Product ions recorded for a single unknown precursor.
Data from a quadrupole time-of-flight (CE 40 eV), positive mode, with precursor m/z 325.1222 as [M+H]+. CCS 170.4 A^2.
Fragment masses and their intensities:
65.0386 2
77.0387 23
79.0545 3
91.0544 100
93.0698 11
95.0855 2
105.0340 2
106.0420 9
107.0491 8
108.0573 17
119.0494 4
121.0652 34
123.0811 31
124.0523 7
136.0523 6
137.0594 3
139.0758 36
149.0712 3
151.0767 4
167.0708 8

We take [M+H]+, so the intact neutral weighs 325.1222 - 1.0073 = 324.1149 Da.
Mass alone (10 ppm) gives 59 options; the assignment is C15H20N2O4S, error +1.7 ppm, RDBE 7.
Which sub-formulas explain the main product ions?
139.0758 C8H11O2+, loss of C7H10N2O2S
123.0811 C8H11O+, loss of C7H10N2O3S
121.0652 C8H9O+, loss of C7H12N2O3S
91.0544 C7H7+, loss of C8H14N2O4S
77.0387 C6H5+, loss of C9H16N2O4S; phenyl
Structure: COc1cc(S(=O)(=O)n2ccnc2C(C)C)c(OC)cc1C (C15H20N2O4S).
